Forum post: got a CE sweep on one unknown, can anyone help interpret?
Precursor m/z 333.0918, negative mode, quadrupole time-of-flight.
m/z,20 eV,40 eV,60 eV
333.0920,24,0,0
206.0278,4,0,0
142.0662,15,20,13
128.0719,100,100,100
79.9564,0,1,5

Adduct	[M-H]-
Fragments	142.0662 C10H8N-, 128.0719 C6H10NO2-
Formula	C16H18N2O4S
Smiles	CC1(C(=O)O)CCCN1S(=O)(=O)Cc1cccc2cccnc12
